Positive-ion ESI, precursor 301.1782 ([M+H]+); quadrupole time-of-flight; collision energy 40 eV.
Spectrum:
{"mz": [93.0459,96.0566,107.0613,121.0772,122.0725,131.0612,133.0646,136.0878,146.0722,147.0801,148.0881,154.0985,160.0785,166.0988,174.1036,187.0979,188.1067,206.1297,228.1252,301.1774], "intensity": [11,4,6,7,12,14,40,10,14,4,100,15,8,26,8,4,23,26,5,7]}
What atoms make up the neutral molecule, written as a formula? C15H20N6O. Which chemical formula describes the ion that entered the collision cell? C15H21N6O+. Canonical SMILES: COCc1nc(C)cc(N2CCCC2c2ccc(N)nn2)n1. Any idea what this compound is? 6-{1-[2-(methoxymethyl)-6-methylpyrimidin-4-yl]pyrrolidin-2-yl}pyridazin-3-amine.
